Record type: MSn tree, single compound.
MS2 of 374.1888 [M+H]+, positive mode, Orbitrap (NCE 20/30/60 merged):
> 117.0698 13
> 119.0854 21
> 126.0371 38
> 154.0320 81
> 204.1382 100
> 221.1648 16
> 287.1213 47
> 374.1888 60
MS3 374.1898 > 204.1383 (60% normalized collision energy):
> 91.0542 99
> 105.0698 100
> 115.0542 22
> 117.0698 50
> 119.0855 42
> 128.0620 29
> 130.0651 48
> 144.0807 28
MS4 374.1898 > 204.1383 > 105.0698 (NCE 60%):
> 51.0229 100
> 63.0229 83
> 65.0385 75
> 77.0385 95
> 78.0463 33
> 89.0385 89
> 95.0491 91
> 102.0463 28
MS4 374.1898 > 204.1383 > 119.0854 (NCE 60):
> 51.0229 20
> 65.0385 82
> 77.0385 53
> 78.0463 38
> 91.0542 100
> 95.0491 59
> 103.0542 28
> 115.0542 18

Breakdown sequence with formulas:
C20H28N3O2S+ -(C7H10N2OS)-> C13H18NO+ -(C5H9NO)-> C8H9+
C20H28N3O2S+ -(C7H10N2OS)-> C13H18NO+ -(C4H7NO)-> C9H11+
Formula: C20H27N3O2S
Smiles: CCc1csc(CC(=O)NC(CN2CCOCC2)c2ccc(C)cc2)n1
